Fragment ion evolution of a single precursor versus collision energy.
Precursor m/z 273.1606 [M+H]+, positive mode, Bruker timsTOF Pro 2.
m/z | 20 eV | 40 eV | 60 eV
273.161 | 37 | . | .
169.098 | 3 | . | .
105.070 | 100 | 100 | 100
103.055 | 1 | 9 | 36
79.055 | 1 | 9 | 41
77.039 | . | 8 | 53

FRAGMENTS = 105.070 C8H9+, 103.055 C8H7+, 79.055 C6H7+, 77.039 C6H5+
FORMULA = C16H20N2O2
SMILES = Cc1ccc(Cn2nc(C)c(CCC(=O)O)c2C)cc1
